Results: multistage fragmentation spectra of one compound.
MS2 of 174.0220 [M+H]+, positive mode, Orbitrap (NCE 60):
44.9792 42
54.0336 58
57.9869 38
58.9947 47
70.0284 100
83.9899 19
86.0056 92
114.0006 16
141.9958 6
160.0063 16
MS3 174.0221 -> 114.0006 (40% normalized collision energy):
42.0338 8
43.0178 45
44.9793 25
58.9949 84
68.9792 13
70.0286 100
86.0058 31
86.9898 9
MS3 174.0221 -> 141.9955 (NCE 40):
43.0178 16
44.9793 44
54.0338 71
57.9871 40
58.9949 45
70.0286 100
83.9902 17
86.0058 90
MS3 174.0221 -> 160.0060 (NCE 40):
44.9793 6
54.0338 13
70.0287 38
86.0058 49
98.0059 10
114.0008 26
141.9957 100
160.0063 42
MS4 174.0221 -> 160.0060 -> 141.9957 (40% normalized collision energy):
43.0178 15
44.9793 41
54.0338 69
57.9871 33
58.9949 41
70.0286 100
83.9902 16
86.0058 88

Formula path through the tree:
C6H8NO3S+ -(C2H4O2)-> C4H4NOS+
C6H8NO3S+ -(CH4O)-> C5H4NO2S+
C6H8NO3S+ -(CH2)-> C5H6NO3S+ -(H2O)-> C5H4NO2S+
{"formula": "C6H7NO3S", "smiles": "COCc1ncc(C(=O)O)s1"}
